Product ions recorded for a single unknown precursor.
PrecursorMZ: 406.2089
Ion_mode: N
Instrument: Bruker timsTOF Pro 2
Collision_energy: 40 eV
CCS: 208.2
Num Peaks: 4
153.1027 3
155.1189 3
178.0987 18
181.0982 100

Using [M+HCOO]-, the arithmetic 406.2089 - 44.9982 gives 361.2107 Da for M.
Formula: C18H27N5O3, -1.9 ppm, RDBE 8 (one of 27 candidates at 10 ppm).
Working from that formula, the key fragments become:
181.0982 C9H13N2O2-, loss of C10H15N3O3
178.0987 C9H12N3O-, loss of C10H16N2O4
Spectrum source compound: NC(=O)C1CCCCCC1NC(=O)Nc1ccc(N2CCOCC2)nc1, C18H27N5O3.
